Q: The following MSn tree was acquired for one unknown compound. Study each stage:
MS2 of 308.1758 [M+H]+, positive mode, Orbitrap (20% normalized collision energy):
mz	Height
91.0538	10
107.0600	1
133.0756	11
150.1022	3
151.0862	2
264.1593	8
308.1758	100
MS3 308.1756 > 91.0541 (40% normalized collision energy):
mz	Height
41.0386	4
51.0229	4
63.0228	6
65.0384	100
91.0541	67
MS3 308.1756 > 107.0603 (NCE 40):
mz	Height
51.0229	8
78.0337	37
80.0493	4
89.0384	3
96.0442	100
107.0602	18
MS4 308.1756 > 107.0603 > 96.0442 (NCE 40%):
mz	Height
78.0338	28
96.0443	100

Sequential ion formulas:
C19H22N3O+ -(C12H15N3O)-> C7H7+
C19H22N3O+ -(C13H15NO)-> C6H7N2+
1. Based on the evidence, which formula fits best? C19H21N3O
2. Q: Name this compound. N-[1-(pyridin-2-yl)azetidin-3-yl]-1,2,3,4-tetrahydronaphthalene-1-carboxamide
3. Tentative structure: O=C(NC1CN(c2ccccn2)C1)C1CCCc2ccccc21
